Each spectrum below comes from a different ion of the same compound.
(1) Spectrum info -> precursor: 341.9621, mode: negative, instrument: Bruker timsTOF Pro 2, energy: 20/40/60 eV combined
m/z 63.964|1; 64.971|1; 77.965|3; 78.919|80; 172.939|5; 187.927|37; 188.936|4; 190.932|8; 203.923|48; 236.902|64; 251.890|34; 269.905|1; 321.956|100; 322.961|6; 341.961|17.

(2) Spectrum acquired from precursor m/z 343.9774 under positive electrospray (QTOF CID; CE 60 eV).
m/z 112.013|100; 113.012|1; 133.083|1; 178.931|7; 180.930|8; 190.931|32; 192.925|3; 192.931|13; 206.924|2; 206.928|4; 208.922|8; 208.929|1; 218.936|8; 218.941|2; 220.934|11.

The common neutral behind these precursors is 342.9694 from 341.9621 as [M-H]-; 342.9701 from 343.9774 as [M+H]+.
FORMULA: C10H12BrF2NO3S
FRAGMENTS: from the [M+H]+ precursor, 190.931 C6H2BrF2+; 112.013 C6H2F2+
SMILES: C(C)C(CO)NS(=O)(=O)c1ccc(F)c(Br)c1F
NAME: 3-bromo-2,4-difluoro-N-[(2R)-1-hydroxybutan-2-yl]benzene-1-sulfonamide
